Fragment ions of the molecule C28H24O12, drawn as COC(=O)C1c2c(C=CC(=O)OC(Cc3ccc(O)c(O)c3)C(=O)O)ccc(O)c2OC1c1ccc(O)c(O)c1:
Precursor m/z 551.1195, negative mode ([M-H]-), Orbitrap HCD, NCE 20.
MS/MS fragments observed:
<mz>551.1172 519.0926 371.0754 353.0644 339.0489 327.0858 321.0386 295.0600 293.0441 231.0289 197.0448 135.0450 109.0293</mz>
<intensity>0.02 0.03 0.06 0.88 0.10 0.02 1.00 0.03 0.02 0.16 0.06 0.03 0.07</intensity>
<assignment>"C28H23O12-" "C27H19O11-" "C19H15O8-" "C19H13O7-" "C18H11O7-" "C18H15O6-" "C18H9O6-" "C17H11O5-" "C17H9O5-" "C12H7O5-" "C9H9O5-" "C8H7O2-" "C6H5O2-"</assignment>
